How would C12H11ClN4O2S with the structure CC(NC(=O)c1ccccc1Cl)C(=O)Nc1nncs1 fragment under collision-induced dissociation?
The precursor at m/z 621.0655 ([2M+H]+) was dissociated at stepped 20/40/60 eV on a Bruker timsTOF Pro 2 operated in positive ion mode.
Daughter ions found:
mz,intensity
311.037,97
210.032,100
183.047,8
182.038,60
138.997,29
102.013,27
